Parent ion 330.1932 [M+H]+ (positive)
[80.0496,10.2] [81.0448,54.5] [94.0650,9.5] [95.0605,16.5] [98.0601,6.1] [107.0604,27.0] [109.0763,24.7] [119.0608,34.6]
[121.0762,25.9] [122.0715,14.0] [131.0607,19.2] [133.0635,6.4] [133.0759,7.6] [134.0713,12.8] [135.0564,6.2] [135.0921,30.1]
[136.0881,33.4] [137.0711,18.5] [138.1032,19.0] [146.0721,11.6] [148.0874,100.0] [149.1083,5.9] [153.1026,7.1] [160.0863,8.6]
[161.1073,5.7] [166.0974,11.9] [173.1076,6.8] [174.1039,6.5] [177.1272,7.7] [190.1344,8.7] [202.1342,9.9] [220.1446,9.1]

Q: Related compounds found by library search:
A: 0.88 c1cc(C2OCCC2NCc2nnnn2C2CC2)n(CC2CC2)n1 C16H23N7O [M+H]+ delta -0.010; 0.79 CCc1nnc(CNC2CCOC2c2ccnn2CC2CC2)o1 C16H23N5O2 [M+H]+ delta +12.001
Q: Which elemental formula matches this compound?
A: C17H23N5O2
Q: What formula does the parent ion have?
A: C17H24N5O2+
Q: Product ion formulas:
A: 148.0874 C8H10N3+; 119.0608 C7H7N2+; 81.0448 C4H5N2+
Q: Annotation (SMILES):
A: c1cc(C2OCCC2NCc2nc(C3CC3)no2)n(CC2CC2)n1
Q: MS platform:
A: Bruker timsTOF Pro 2
Q: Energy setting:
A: 40 eV
Q: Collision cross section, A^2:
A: 175.5
